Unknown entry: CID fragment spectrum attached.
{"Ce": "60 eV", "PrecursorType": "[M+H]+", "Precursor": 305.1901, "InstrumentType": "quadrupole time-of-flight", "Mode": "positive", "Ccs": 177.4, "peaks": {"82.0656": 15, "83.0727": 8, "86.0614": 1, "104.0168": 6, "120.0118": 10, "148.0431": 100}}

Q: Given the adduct [M+H]+, what is the neutral mass? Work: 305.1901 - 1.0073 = 304.1828 Da.
Mass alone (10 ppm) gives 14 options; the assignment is C14H28N2O3S, error +2.5 ppm, RDBE 2.
Here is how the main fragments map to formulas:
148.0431 C5H10NO2S+, loss of C9H19NO
120.0118 C3H6NO2S+, loss of C11H23NO
104.0168 C3H6NOS+, loss of C11H23NO2
83.0727 C5H9N+, loss of C9H20NO3S
82.0656 C5H8N+, loss of C9H21NO3S
Product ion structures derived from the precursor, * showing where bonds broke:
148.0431 *CN1CCS(=O)(=O)CC1
ID: CC(C)CN(CC(C)C)C(=O)CN1CCS(=O)(=O)CC1  FORMULA: C14H28N2O3S
